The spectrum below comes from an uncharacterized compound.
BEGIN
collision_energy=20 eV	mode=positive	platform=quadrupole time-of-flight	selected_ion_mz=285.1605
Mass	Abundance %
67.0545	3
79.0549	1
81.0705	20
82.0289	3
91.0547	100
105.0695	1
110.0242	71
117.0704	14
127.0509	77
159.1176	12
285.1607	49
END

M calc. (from [M+H]+): 285.1605 - 1.0073 = 284.1532 Da
Searched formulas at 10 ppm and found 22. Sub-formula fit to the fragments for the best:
C14H21FN2O3 -1.4 ppm, 100%
C17H20N2O2 +2.6 ppm, 100%
C10H17FN8O +8.1 ppm, 51%
C14H24N2O2S -9.2 ppm, 100%
Parsimony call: C17H20N2O2 (+2.6 ppm, RDBE 9) beats C14H21FN2O3, which covers the fragments equally but needs more heteroatom kinds.
Major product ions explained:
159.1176 C12H15+, loss of C5H6N2O2
127.0509 C5H7N2O2+, loss of C12H14
117.0704 C9H9+, loss of C8H12N2O2
110.0242 C5H4NO2+, loss of C12H17N
91.0547 C7H7+, loss of C10H14N2O2; benzyl/tropylium
82.0289 C4H4NO+, loss of C13H17NO
81.0705 C6H9+, loss of C11H12N2O2
Pieces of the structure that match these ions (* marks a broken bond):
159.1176 *CC1(Cc2ccccc2)CCC1
127.0509 *NC(=O)Cc1ccon1
110.0242 *C(=O)Cc1ccon1
91.0547 *Cc1ccccc1
We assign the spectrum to N-[(1-benzylcyclobutyl)methyl]-2-(1,2-oxazol-3-yl)acetamide, formula C17H20N2O2, SMILES O=C(Cc1ccon1)NCC1(Cc2ccccc2)CCC1.
